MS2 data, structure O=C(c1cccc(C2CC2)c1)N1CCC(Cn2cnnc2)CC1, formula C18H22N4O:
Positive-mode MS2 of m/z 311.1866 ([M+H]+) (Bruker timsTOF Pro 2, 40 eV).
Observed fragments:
91.055 [8] | 115.055 [23] | 117.070 [23] | 145.065 [100]
